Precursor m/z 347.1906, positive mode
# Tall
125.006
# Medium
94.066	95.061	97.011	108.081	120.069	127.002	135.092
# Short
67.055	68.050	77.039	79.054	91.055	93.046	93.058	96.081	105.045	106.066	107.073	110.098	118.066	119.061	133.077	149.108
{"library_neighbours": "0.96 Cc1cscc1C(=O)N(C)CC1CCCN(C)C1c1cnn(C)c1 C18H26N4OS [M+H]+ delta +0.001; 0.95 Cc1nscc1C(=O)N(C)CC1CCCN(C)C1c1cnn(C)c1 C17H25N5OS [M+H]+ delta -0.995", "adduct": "[M+H]+", "candidate_formulas": "C18H26N4OS (+1.7 ppm), C16H31N2O2PS (-3.1 ppm), C14H26N4O6 (-5.5 ppm); 39 CHNOPSFCl formulas within 10 ppm", "formula": "C18H26N4OS", "precursor_ion": "C18H27N4OS+", "smiles": "Cc1ccsc1C(=O)N(C)CC1CCCN(C)C1c1cnn(C)c1", "instrument": "Bruker timsTOF Pro 2", "collision_energy": "60 eV", "ccs": "182.1"}
